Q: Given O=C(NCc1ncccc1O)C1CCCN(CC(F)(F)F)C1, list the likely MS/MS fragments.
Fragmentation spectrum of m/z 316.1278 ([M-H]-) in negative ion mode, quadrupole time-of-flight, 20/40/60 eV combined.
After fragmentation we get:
107.038 | 0.03 C6H5NO-; 123.057 | 0.18 C6H7N2O-; 149.073 | 0.23; 169.079 | 0.20; 189.085 | 0.35 C8H11F2N2O-; 209.091 | 0.09 C8H12F3N2O-; 316.129 | 1.00 C14H17F3N3O2-
Ion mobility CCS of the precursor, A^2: 170.9
